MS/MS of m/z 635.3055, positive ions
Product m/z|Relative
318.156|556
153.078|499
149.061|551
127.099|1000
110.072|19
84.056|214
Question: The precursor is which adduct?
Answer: [2M+H]+
Question: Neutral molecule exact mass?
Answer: 317.1488
Question: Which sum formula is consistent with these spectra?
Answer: C15H19N5O3
Question: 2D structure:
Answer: CC(NC(=O)NCc1ccc2c(c1)OCCO2)c1nncn1C
Question: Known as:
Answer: 1-[(2,3-dihydro-1,4-benzodioxin-6-yl)methyl]-3-[1-(4-methyl-4H-1,2,4-triazol-3-yl)ethyl]urea
Question: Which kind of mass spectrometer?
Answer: Bruker timsTOF Pro 2
Question: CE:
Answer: 40 eV
Question: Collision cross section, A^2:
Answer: 237.6
